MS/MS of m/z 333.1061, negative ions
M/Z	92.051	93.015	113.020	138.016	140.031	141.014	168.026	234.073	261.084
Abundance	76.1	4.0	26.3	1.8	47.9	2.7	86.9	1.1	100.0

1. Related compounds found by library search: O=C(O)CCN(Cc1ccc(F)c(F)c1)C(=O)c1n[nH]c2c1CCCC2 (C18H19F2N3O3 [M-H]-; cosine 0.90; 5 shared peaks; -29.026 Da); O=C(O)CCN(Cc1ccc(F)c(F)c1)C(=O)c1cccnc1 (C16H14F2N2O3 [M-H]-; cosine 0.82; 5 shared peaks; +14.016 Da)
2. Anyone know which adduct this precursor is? [M-H]-
3. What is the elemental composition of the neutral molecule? C17H16F2N2O3
4. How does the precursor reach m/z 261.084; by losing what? C3H4O2
5. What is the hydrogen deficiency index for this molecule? 10
6. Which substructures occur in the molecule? carboxylic acid; amide; benzene ring; pyridine; aryl fluoride
7. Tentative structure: Cc1ccc(C(=O)N(CCC(=O)O)Cc2ccc(F)c(F)c2)cn1
8. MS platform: Bruker timsTOF Pro 2
9. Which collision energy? 40 eV
10. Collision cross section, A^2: 180.5
